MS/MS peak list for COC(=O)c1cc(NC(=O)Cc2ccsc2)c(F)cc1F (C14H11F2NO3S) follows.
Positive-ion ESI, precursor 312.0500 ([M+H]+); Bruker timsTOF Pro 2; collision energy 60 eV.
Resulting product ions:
masses = np.array([97.011,126.015,182.005,128.031,101.020,152.015,124.020,186.036])
heights = np.array([999,375,147,127,119,113,92,73])
CCS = 170.5
